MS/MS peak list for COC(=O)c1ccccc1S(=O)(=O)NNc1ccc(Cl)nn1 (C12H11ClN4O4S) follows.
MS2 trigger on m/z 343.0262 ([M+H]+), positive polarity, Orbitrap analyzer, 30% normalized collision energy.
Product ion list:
- 30-100%: 143.0119	144.0197	183.0112
- 5-30%: 87.9947	199.0060
- 0-5%: 52.0181	79.0290	135.0440	311.0005
